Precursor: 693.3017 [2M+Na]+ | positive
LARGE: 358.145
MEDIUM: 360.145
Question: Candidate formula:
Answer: C18H25NO3S
Question: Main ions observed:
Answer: 358.145 C18H25NNaO3S+
Question: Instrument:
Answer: Bruker timsTOF Pro 2
Question: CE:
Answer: 20/40/60 eV combined
Question: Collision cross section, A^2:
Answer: 259.5
